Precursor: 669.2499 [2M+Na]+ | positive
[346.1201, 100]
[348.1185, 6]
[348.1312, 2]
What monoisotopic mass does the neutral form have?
323.1304
Q: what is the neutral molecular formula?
C15H21N3O3S
What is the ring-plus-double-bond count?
7
Which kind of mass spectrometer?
Bruker timsTOF Pro 2
CE:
20/40/60 eV combined
Collision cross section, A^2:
244.8
